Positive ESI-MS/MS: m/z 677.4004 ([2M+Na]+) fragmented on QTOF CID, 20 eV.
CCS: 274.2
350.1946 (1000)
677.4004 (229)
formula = C17H29NO5
fragments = 350.1946 C17H29NNaO5+
